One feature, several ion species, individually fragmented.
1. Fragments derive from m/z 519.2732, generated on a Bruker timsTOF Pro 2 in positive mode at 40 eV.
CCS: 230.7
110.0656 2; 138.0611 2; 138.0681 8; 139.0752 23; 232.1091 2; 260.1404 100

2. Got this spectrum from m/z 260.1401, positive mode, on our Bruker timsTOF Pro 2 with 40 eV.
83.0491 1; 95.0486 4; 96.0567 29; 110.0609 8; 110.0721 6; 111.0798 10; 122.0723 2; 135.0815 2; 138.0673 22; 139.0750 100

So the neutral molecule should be 259.1330 from 519.2732 as [2M+H]+, 259.1328 from 260.1401 as [M+H]+.
formula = C14H17N3O2
fragments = from the [2M+H]+ precursor, 260.1404 C14H18N3O2+, 138.0681 C6H8N3O+
smiles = CCc1ccccc1OCc1nnc2n1CCOC2
